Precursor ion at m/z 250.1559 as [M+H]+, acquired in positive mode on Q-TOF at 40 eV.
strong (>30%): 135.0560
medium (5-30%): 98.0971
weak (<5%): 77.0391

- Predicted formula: C13H19N3O2
- Formula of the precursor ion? C13H20N3O2+
- Key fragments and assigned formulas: 135.0560 C7H7N2O+, 98.0971 C6H12N+, 77.0391 C6H5+
- Elucidated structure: CC1CC(O)CN(C(=O)c2n[nH]c3c2CCC3)C1
